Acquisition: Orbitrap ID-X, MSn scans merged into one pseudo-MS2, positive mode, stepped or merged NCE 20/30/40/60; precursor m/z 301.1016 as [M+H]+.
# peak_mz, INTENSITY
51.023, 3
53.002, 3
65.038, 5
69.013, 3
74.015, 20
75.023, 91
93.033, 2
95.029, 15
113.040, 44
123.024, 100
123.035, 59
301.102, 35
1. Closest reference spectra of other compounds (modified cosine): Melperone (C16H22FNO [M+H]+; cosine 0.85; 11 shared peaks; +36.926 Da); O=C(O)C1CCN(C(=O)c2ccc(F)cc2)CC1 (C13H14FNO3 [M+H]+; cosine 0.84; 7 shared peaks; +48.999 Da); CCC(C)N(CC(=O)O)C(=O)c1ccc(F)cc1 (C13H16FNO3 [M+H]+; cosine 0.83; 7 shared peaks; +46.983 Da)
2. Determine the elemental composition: C13H17FN2O3S
3. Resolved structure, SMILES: N1(C(=O)c2ccc(F)cc2)CCCN(S(C)(=O)=O)CC1
